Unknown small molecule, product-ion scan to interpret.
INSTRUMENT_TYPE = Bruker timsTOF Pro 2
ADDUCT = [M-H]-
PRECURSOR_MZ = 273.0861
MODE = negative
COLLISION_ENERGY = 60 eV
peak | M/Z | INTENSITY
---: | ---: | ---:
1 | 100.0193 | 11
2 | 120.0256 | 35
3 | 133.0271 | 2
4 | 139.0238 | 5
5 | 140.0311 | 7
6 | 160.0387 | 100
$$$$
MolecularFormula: C12H13F3N2O2. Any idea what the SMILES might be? O=C(Nc1cccc(C(F)(F)F)c1)C1COCCN1. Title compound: N-[3-(trifluoromethyl)phenyl]morpholine-3-carboxamide.
